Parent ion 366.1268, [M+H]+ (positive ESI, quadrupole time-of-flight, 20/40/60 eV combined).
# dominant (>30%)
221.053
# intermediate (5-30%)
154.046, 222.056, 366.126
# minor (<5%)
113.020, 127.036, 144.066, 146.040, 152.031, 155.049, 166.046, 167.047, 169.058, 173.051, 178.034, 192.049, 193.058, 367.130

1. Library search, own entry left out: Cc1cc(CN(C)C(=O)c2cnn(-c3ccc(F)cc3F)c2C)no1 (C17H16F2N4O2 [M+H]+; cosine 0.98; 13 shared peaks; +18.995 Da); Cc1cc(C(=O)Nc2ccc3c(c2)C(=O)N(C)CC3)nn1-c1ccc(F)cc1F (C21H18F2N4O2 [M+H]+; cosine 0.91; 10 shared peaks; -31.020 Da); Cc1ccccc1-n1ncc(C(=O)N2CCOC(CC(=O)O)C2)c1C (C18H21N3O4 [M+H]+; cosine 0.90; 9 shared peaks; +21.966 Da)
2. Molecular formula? C17H17F2N3O4
3. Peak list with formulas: 221.053 C11H7F2N2O+; 193.058 C10H7F2N2+
4. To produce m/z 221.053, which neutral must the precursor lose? C6H11NO3
5. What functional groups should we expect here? ester; amide; alcohol; methoxy; benzene ring; pyrrolidine; pyrazole
6. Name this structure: methyl (4R)-1-[1-(2,4-difluorophenyl)-5-methyl-1H-pyrazole-4-carbonyl]-4-hydroxypyrrolidine-2-carboxylate
7. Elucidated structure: COC(=O)C1CC(O)CN1C(=O)c1cnn(-c2ccc(F)cc2F)c1C
